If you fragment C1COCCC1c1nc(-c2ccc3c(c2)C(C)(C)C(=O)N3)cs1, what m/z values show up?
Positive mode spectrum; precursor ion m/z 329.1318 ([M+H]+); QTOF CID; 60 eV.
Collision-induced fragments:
170.061 [0.41]; 174.038 [0.31]; 184.022 [0.25]; 185.084 [0.26]; 189.061 [0.26]; 190.068 [0.23]; 202.033 [0.44]; 227.065 [0.26]; 241.080 [0.24]; 255.059 [0.44]; 255.096 [0.28]; 256.067 [0.35]; 267.059 [0.35]; 267.096 [0.63]; 268.066 [0.26]; 269.075 [0.53]; 283.091 [0.49]; 285.106 [0.27]; 295.091 [1.00]; 313.101 [0.28]
Collision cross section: 182.9
